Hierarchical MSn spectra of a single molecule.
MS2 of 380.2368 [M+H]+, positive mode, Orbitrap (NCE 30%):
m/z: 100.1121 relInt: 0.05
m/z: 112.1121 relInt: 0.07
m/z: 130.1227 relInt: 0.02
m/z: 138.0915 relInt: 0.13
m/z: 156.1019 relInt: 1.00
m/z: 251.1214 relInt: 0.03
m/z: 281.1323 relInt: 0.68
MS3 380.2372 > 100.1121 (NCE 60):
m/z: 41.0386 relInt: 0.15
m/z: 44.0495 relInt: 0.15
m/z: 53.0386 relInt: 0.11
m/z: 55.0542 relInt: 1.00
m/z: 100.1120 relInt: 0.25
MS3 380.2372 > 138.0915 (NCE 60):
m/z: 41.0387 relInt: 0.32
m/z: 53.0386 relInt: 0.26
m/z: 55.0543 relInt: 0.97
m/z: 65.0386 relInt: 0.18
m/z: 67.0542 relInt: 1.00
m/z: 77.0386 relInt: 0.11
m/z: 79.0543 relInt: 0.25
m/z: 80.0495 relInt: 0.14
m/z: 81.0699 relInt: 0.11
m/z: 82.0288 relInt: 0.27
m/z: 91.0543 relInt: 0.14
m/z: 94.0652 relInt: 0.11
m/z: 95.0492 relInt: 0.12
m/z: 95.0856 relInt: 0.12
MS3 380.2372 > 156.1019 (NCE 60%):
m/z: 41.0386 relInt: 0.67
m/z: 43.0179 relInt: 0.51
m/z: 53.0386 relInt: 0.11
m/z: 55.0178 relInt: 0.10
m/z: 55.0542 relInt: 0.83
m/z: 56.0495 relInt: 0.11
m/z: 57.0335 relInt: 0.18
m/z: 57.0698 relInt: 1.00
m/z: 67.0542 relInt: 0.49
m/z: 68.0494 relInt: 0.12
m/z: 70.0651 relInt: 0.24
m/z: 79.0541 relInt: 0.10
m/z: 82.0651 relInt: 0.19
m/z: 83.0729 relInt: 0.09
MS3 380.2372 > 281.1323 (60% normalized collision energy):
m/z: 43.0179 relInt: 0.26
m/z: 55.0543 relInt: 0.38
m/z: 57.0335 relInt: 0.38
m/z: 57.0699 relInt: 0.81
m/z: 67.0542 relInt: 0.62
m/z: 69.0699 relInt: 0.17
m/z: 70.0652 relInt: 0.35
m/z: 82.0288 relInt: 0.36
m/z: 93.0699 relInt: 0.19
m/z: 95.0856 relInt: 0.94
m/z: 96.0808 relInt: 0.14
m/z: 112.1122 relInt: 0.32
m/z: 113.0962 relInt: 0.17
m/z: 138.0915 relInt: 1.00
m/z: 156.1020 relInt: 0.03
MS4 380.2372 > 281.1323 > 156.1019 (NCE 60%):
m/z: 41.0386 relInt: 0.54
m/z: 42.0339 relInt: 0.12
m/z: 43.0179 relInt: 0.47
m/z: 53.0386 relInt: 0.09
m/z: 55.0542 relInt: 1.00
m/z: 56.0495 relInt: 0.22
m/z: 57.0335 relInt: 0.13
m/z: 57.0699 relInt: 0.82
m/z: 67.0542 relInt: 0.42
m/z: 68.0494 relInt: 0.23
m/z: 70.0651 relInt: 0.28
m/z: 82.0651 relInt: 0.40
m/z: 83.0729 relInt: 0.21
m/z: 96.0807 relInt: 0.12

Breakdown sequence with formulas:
C20H34N3O2S+ -(C14H20N2O2S)-> C6H14N+
C20H34N3O2S+ -(C12H22N2OS)-> C8H12NO+
C20H34N3O2S+ -(C12H20N2S)-> C8H14NO2+
C20H34N3O2S+ -(C6H13N)-> C14H21N2O2S+ -(C6H7NS)-> C8H14NO2+
Question: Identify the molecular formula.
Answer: C20H33N3O2S
Question: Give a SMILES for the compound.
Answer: CC1CCN(C(CNC(=O)N2CCC(O)C(C)(C)C2)c2cccs2)CC1
